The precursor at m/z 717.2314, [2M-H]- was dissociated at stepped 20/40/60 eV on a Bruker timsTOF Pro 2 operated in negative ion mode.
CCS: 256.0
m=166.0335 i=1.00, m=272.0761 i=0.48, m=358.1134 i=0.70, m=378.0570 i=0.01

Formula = C19H21NO4S
Fragments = 358.1134 C19H20NO4S-; 272.0761 C15H14NO2S-; 166.0335 C8H8NOS-
Smiles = C(CCC(=O)O)Oc1ccc(CNC(=O)c2cc3c(s2)CCC3)cc1
